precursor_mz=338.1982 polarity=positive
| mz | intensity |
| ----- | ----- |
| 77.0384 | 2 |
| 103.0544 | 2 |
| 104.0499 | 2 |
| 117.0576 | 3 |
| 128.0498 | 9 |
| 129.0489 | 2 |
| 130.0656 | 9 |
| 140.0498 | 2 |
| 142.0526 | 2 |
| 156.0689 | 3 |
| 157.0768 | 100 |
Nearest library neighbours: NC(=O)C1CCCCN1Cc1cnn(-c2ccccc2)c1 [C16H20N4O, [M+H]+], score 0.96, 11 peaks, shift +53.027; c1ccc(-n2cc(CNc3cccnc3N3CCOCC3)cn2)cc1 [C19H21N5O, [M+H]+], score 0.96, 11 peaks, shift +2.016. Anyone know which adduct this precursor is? [M+H]+. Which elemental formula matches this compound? C19H23N5O. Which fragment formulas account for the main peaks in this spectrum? 157.0768 C10H9N2+, 128.0498 C9H6N+. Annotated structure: c1cccc(-n2cc(Cn3nccc3NCC3CCOCC3)cn2)c1. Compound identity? N-[(oxan-4-yl)methyl]-1-[(1-phenyl-1H-pyrazol-4-yl)methyl]-1H-pyrazol-5-amine. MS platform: Bruker timsTOF Pro 2. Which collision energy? 40 eV. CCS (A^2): 187.2.
